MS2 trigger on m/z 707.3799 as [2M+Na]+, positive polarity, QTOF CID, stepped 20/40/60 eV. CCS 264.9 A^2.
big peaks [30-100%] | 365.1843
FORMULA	C20H26N2O3
